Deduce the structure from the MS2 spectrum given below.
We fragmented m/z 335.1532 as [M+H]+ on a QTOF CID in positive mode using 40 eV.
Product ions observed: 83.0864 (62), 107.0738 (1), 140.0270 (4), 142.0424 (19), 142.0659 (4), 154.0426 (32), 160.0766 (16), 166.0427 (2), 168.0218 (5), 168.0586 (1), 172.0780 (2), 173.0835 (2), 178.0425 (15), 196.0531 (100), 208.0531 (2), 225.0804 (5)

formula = C18H23ClN2O2
smiles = O=C(C1CCCCC1)N1CC(C(=O)Nc2cc(C)ccc2Cl)C1
